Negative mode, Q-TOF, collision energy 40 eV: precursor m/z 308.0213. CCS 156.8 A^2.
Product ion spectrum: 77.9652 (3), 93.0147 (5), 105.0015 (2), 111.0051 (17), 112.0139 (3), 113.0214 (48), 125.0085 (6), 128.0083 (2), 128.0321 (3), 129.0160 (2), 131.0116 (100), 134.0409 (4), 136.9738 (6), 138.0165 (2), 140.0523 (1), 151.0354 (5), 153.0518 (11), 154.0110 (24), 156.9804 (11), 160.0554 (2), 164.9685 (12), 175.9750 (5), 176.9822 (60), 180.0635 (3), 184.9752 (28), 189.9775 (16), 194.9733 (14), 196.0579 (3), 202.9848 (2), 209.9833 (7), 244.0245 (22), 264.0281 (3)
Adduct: [M-H]-
Fragments: 176.9822 C6H3F2O2S-, 131.0116 C6H2F3-, 113.0214 C6H3F2-
Formula: C11H10F3NO4S
Smiles: O=C(O)C1CCN(S(=O)(=O)c2ccc(F)c(F)c2F)C1
